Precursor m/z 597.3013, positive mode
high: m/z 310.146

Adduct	[2M+Na]+
Neutral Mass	287.1555
Formula	C14H25NO3S
Precursor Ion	C28H50N2NaO6S2+
Instrument	Bruker timsTOF Pro 2
Collision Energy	20 eV
Ccs	242.9
